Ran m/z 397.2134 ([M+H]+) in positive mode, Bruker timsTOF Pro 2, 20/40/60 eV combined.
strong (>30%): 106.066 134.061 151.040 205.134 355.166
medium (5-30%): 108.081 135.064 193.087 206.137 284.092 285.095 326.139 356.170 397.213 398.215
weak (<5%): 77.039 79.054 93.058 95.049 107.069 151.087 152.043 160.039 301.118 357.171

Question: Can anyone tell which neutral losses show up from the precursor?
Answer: C3H6 (propene) to 355.166
Question: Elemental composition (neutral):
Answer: C23H28N2O4
Question: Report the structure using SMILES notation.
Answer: COc1ccc(C(=O)Nc2cc(C(=O)NCC3CC3)ccc2C)c(OC(C)C)c1
